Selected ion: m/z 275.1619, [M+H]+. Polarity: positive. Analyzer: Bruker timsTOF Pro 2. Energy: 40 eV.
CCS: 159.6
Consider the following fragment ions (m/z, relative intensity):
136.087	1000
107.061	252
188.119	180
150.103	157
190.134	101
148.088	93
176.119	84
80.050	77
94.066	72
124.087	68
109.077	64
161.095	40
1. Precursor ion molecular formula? C13H19N6O+
2. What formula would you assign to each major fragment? 190.134 C11H16N3+, 188.119 C11H14N3+, 150.103 C8H12N3+, 136.087 C7H10N3+, 107.061 C6H7N2+
3. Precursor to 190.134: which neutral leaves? C2H3N3O
4. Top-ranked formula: C13H18N6O
5. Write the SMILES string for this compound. Cc1cnc(N2CCC(O)(Cn3ccnn3)C2)nc1C
